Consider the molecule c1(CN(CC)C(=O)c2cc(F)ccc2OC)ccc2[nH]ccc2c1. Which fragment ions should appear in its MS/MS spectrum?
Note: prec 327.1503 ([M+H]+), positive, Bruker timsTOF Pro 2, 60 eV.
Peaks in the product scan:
130.0656[100%]
103.0545[15%]
77.0385[11%]
153.0354[5%]
95.0296[4%]
128.0495[3%]
110.0168[3%]
